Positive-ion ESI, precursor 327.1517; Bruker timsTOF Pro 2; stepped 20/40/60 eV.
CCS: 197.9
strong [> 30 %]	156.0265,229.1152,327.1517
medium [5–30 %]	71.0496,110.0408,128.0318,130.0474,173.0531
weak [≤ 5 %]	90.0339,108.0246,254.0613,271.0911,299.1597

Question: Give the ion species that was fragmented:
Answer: [M+H]+
Question: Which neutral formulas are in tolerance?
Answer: C16H20F2N2O3 (+0.7 ppm), C14H22F4N2S (+1.4 ppm), C11H21ClF2N6O (+3.3 ppm), C9H23N6O5P (-7.1 ppm); 43 CHNOPSFCl formulas within 10 ppm
Question: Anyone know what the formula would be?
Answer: C16H20F2N2O3
Question: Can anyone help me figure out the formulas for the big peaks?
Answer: 229.1152 C11H15F2N2O+; 156.0265 C7H4F2NO+; 130.0474 C6H6F2N+
Question: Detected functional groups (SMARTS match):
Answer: amide; benzene ring; aryl fluoride
Question: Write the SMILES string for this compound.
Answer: CC(C)CNC(=O)c1cc(F)c(NC(=O)C2CCCO2)c(F)c1
